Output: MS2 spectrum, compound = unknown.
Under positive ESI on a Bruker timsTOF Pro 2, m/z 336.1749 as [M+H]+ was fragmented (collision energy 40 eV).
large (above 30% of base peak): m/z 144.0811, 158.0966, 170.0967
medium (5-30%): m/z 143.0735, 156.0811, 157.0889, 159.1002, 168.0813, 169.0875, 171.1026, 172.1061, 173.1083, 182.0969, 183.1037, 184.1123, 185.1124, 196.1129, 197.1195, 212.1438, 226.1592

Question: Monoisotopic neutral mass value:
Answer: 335.1667
Question: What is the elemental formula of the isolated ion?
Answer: C17H26N3O2S+
Question: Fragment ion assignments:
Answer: 158.0966 C11H12N+; 144.0811 C10H10N+; 143.0735 C10H9N+
Question: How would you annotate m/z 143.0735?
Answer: C10H9N+
Question: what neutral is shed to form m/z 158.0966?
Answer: C6H14N2O2S
Question: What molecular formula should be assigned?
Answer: C17H25N3O2S
Question: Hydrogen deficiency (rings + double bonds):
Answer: 7
Question: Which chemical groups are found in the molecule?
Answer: sulfonamide, benzene ring, indole
Question: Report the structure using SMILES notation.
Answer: c1(CCNS(=O)(=O)N(C)C(C)C2CC2)c[nH]c2cccc(C)c12
